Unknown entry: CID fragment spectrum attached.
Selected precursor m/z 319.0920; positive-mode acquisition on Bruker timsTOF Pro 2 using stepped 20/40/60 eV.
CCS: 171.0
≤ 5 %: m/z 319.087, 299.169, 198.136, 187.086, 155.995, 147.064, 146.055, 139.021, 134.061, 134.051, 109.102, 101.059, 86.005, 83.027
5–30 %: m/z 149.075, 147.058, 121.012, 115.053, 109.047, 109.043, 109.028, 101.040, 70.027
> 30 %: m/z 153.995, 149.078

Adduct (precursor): [M+H]+. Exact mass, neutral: 318.0838. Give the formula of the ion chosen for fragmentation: C16H16FN2O2S+. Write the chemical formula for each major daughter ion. 153.995 C6H4NO2S+, 115.053 C9H7+. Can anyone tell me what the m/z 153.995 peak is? C6H4NO2S+. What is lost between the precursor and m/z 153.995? C10H12FN. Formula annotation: C16H15FN2O2S. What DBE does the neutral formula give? 10. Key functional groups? amide; benzene ring; thiophene; aryl fluoride. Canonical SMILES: NC(=O)c1csc(C(=O)NC(c2ccc(F)cc2)C2CC2)c1.
